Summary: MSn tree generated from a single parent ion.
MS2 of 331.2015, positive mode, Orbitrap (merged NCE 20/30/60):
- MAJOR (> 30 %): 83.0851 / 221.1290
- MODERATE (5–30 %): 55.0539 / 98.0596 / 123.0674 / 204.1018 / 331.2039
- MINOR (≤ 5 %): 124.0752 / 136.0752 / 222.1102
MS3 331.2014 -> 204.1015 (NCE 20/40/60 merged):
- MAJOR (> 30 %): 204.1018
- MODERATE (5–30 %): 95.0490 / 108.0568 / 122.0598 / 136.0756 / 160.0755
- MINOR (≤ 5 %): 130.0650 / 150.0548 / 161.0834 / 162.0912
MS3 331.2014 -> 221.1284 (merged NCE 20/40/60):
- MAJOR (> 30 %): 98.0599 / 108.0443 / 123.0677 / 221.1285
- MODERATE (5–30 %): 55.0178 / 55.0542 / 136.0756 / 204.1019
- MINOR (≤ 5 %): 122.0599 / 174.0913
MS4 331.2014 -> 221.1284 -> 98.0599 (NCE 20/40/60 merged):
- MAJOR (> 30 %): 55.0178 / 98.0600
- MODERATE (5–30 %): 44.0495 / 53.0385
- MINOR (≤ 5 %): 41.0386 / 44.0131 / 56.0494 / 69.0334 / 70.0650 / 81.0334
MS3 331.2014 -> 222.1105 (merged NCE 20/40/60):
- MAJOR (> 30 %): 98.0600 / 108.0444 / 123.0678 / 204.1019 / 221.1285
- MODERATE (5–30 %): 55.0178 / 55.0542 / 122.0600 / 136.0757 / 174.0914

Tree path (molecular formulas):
C19H27N2O3+ -(C7H13NO)-> C12H14NO2+
C19H27N2O3+ -(C7H10O)-> C12H17N2O2+ -(C7H9NO)-> C5H8NO+
{"adduct": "[M+H]+", "formula": "C19H26N2O3", "smiles": "COc1ccc(N2CC(CNC(=O)C3CCCCC3)CC2=O)cc1"}
